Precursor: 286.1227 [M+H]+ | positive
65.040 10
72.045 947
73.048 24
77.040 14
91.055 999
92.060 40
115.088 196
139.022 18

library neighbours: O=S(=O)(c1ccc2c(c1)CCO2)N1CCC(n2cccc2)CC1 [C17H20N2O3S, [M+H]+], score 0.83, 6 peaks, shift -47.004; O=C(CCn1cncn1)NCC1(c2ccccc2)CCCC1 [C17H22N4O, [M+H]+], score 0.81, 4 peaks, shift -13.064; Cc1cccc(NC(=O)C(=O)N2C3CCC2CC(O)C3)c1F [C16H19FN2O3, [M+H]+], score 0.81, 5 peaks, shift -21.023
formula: C12H19N3O3S
fragments: 115.088 C5H11N2O+; 91.055 C7H7+; 72.045 C3H6NO+
smiles: Cc1ccccc1S(=O)(=O)NCCNC(=O)N(C)C
instrument: Bruker timsTOF Pro 2
collision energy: 60 eV
ccs: 161.8
